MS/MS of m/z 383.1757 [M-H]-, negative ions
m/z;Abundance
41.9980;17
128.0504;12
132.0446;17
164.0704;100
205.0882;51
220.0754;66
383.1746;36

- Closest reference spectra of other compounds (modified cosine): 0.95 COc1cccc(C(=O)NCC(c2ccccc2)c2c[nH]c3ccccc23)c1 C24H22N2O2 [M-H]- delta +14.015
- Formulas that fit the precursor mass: C25H24N2O2 (-2.1 ppm), C14H29FN4O5S (-3.4 ppm), C10H25F5N8S (-3.5 ppm), C16H31F2N2O2PS (+4.6 ppm); 42 CHNOPSFCl formulas within 5 ppm
- Empirical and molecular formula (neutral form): C25H24N2O2
- Structure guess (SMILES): CCOc1ccc(C(=O)NCC(c2ccccc2)c2c[nH]c3ccccc23)cc1
- Which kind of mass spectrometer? Orbitrap ID-X
- Which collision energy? NCE 30
